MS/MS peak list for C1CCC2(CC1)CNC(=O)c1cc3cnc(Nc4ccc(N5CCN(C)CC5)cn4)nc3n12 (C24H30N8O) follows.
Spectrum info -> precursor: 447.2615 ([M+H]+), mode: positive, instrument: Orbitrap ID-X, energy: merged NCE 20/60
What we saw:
strong (>30%): 308.162 [C16H18N7+] 447.261 [C24H31N8O+]
medium (5-30%): 58.065 [C3H8N+] 70.065 [C4H8N+] 97.076 [C5H9N2+] 281.151 [C15H17N6+] 323.149 [C16H17N7O+] 336.156 [C17H18N7O+]
weak (<5%): 176.118 [C10H14N3+] 194.129 203.129 251.104 [C13H11N6+] 279.099 [C14H11N6O+]
